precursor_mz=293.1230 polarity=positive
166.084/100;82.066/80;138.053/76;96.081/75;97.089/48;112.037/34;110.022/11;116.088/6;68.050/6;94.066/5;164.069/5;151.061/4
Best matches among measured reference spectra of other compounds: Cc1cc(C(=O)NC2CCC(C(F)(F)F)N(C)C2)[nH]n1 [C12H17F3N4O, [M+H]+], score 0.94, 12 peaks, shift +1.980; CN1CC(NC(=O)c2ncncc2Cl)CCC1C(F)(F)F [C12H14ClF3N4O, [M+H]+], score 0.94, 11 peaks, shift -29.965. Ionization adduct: [M+H]+. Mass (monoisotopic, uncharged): 292.1147. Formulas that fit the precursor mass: C11H15F3N4O2 (+3.5 ppm), C11H18F2N4OS (-4.2 ppm), C14H14F2N4O (+7.4 ppm), C10H17FN4O5 (-8.8 ppm); 26 CHNOPSFCl formulas within 10 ppm. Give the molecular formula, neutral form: C11H15F3N4O2. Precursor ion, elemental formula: C11H16F3N4O2+. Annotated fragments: 166.084 C7H11F3N+; 138.053 C5H7F3N+; 97.089 C6H11N+; 96.081 C6H10N+; 82.066 C5H8N+. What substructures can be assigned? amide, tertiary amine, piperidine, trifluoromethyl. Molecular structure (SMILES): Cc1nc(C(=O)NC2CCC(C(F)(F)F)N(C)C2)no1. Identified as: 5-methyl-N-[1-methyl-6-(trifluoromethyl)piperidin-3-yl]-1,2,4-oxadiazole-3-carboxamide. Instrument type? Bruker timsTOF Pro 2. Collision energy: 60 eV.
